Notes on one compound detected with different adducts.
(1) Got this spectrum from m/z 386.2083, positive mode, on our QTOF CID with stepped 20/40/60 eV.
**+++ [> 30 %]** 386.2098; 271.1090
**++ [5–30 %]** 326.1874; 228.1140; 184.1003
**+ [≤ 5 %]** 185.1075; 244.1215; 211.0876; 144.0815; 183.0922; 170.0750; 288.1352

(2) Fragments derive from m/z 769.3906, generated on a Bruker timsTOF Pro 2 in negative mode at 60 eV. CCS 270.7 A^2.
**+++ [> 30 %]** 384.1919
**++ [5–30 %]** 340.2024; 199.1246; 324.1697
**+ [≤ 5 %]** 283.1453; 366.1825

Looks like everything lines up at 385.2010 from 386.2083 as [M+H]+, 385.1989 from 769.3906 as [2M-H]- neutral.
formula: C21H27N3O4
fragments: from the [M+H]+ precursor, 326.1874 C19H24N3O2+, 271.1090 C15H15N2O3+, 228.1140 C13H14N3O+, 185.1075 C12H13N2+, 184.1003 C12H12N2+
smiles: Cc1nn(-c2ccc(C(=O)NC(C)C3CCOC3)cc2)c(C)c1CCC(=O)O
